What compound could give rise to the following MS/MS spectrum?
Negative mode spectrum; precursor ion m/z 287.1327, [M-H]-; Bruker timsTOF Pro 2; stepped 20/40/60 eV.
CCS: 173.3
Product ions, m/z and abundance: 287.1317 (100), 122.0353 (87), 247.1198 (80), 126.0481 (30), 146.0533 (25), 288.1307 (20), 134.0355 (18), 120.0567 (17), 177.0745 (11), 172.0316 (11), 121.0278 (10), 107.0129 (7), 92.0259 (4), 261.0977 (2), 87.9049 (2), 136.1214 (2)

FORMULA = C12H18F2N4O2
SMILES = CN(CC(O)C1CC1)C(=O)Nc1cnn(C)c1C(F)F
